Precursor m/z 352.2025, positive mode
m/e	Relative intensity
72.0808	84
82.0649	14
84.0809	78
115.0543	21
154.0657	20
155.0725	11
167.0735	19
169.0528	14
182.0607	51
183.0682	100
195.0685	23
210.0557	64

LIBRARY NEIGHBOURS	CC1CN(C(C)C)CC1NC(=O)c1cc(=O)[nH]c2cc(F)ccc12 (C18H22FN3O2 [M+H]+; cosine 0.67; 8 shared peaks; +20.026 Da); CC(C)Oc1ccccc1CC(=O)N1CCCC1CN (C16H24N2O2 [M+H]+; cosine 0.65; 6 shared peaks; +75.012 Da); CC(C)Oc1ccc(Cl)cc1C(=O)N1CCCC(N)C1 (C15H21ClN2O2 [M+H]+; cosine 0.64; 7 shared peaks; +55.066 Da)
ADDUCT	[M+H]+
FORMULA	C21H25N3O2
PRECURSOR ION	C21H26N3O2+
SMILES	COc1ccc2ccccc2c1-c1cc(CN(C)C2CCNCC2)on1
INSTRUMENT	Bruker timsTOF Pro 2
COLLISION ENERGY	60 eV
CCS	189.4
